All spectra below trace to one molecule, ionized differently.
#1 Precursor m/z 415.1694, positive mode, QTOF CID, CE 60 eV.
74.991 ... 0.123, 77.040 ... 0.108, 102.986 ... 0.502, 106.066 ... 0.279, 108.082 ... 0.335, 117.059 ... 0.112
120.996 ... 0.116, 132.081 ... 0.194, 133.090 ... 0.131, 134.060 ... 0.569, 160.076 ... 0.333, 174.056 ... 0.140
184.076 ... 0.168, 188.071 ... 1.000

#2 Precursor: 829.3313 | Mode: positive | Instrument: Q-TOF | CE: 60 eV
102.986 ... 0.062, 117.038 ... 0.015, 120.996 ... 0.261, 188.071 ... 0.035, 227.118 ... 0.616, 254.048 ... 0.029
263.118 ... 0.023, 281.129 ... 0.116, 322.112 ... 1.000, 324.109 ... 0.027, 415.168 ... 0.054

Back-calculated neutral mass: 414.1621 from 415.1694 as [M+H]+; 414.1620 from 829.3313 as [2M+H]+.
1. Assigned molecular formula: C22H26N2O4S
2. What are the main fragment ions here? from the [M+H]+ precursor, 188.071 C11H10NO2+; 160.076 C10H10NO+; 134.060 C8H8NO+; 108.082 C7H10N+; 102.986 C3H3O2S+
3. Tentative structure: Cc1ccc(C(=O)Nc2ccccc2)cc1NC(=O)CCS(=O)(=O)C1CCCC1
